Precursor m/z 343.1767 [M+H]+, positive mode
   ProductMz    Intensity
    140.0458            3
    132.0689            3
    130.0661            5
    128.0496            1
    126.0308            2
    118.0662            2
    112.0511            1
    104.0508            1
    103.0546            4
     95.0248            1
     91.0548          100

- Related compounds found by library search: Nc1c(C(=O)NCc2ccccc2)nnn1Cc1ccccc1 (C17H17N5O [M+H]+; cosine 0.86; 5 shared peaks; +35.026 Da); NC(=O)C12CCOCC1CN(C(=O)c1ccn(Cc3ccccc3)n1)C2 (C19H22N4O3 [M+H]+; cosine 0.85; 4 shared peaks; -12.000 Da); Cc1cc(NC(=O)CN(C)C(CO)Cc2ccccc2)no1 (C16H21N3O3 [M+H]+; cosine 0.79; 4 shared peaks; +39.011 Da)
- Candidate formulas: C18H22N4O3 (+0.7 ppm), C11H22N10OS (-1.3 ppm), C10H26N6O5S (+2.6 ppm), C15H29ClF2N2S (-4.0 ppm), C10H27ClN8OS (-6.7 ppm); 49 CHNOPSFCl formulas within 10 ppm
- Provide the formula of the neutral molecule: C18H22N4O3
- Elemental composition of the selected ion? C18H23N4O3+
- What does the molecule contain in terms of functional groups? amide, benzene ring, pyrimidine
- Molecular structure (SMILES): C1CCC(N(Cc2ccccc2)C(=O)c2[nH]c(=O)[nH]c(=O)c2N)CC1
- Instrument: Bruker timsTOF Pro 2
- Collision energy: 60 eV
- Collision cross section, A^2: 177.5
